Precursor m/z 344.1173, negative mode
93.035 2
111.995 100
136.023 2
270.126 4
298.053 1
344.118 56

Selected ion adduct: [M-H]-
Formulas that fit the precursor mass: C9H22ClFN7O2P (+0.2 ppm), C18H20ClN3O2 (+0.5 ppm), C9H24N5O5PS (+2.9 ppm); 64 CHNOPSFCl formulas within 10 ppm
Anyone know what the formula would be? C18H20ClN3O2
What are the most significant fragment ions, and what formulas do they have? 111.995 C5H3ClN-
Key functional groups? amide, methoxy, aniline nitrogen, benzene ring, pyridine, pyrrolidine, aryl chloride
Name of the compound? 3-chloro-N-{[1-(2-methoxyphenyl)pyrrolidin-3-yl]methyl}pyridine-4-carboxamide
Q: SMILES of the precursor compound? COc1ccccc1N1CCC(CNC(=O)c2ccncc2Cl)C1
Which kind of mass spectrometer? Bruker timsTOF Pro 2
Which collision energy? stepped 20/40/60 eV
CCS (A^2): 185.4
